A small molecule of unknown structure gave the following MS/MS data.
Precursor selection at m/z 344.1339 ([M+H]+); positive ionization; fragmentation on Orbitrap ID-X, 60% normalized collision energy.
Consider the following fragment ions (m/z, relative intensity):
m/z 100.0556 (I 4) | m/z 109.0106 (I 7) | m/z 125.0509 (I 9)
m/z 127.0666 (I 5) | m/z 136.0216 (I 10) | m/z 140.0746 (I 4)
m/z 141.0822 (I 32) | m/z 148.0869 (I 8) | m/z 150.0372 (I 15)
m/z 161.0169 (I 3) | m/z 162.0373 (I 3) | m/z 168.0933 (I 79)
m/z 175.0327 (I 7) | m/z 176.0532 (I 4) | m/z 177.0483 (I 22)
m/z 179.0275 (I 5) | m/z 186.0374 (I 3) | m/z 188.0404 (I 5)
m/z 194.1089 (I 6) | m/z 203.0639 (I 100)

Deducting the [M+H]+ adduct from the precursor gives 344.1339 - 1.0073 = 343.1266 Da.
Got 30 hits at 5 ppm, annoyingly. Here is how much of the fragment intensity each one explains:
C17H18FN5S -0.2 ppm, 99%
C11H17F4N5O3 -0.4 ppm, 85%
C14H19F2N5OS -3.5 ppm, 100%
Tied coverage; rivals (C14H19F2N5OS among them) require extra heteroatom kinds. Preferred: C17H18FN5S, -0.2 ppm, RDBE 11.
Subformula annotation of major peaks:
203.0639 C11H11N2S+, loss of C6H8FN3
194.1089 C10H13FN3+, loss of C7H6N2S
177.0483 C9H9N2S+, loss of C8H10FN3
175.0327 C9H7N2S+, loss of C8H12FN3
168.0933 C8H11FN3+, loss of C9H8N2S
148.0869 C8H10N3+, loss of C9H9FN2S
136.0216 C7H6NS+, loss of C10H13FN4
127.0666 C6H8FN2+, loss of C11H11N3S
125.0509 C6H6FN2+, loss of C11H13N3S
With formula C17H18FN5S, the structure that explains the spectrum is Cc1nc(C)c(F)c(N2CCN(c3nc4ccccc4s3)CC2)n1.
